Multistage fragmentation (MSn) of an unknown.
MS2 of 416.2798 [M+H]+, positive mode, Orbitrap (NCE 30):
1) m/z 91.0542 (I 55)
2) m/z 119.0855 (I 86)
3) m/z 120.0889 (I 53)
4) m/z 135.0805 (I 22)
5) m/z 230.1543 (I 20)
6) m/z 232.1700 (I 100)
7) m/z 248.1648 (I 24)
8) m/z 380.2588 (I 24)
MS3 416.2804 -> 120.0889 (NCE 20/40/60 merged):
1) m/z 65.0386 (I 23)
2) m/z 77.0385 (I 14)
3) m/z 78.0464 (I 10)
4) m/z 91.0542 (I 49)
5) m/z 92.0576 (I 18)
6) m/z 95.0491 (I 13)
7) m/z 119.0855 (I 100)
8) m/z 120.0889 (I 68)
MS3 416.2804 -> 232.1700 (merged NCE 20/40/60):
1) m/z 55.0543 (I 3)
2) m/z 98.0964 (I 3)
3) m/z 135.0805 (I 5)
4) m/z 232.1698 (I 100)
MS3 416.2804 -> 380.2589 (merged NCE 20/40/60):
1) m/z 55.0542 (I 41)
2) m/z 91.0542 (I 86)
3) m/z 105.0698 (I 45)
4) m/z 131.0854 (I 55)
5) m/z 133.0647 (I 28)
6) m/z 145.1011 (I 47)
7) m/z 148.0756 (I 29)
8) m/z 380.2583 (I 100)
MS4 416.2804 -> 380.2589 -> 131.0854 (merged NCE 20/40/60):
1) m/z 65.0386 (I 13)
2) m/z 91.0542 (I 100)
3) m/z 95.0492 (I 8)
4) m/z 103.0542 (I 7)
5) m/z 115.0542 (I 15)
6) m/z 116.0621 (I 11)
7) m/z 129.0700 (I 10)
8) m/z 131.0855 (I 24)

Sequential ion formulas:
C25H38NO4+ -(C10H16O3)-> C15H22NO+
C25H38NO4+ -(H4O2)-> C25H34NO2+ -(C15H23NO2)-> C10H11+
Write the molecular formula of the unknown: C25H37NO4. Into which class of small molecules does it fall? Benzyl alcohols. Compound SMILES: c1ccccc1CCCCOCCCCCCNCC(O)c1ccc(O)c(CO)c1. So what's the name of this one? salmeterol.
